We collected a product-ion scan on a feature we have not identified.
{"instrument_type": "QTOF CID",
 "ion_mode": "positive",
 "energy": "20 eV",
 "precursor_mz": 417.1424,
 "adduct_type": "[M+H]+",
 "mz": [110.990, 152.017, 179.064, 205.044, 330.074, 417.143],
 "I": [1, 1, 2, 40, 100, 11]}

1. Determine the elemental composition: C20H24N4O2S2
2. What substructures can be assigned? amide, tertiary amine, morpholine, thiophene, pyrimidine
3. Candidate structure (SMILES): Cc1nc(C)c2c(C)c(C(=O)NCC(c3cccs3)N3CCOCC3)sc2n1
